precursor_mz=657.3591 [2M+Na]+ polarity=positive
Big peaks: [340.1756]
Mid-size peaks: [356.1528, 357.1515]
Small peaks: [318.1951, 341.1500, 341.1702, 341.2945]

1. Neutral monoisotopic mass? 317.1852
2. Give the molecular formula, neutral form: C16H23N5O2
3. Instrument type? Bruker timsTOF Pro 2
4. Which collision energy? 20 eV
5. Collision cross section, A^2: 243.8
